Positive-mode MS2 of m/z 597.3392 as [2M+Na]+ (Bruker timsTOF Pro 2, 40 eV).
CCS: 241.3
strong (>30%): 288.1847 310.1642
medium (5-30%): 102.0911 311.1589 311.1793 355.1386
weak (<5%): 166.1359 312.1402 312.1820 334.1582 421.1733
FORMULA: C15H21N5O
PRECURSOR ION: C30H42N10NaO2+
RDBE: 8
SMILES: CCc1cc(C(=O)N(C)CC2CCc3nccn3C2)[nH]n1
